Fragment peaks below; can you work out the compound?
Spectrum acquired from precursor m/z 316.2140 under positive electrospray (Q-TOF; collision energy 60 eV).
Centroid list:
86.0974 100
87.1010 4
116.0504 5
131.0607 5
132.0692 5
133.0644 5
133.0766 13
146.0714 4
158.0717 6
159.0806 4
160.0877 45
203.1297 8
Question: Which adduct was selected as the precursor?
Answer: [M+H]+
Question: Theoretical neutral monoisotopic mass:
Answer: 315.2059
Question: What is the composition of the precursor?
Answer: C17H26N5O+
Question: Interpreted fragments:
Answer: 203.1297 C11H15N4+; 160.0877 C9H10N3+; 158.0717 C9H8N3+; 146.0714 C8H8N3+; 131.0607 C8H7N2+; 86.0974 C5H12N+
Question: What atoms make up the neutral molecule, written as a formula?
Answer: C17H25N5O
Question: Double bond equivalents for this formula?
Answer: 8
Question: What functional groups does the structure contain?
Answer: amide, tertiary amine, aniline nitrogen, benzene ring, piperazine, pyrazole
Question: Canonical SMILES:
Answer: CC(C)N(C)CC(=O)N1CCN(c2cccc3[nH]ncc23)CC1
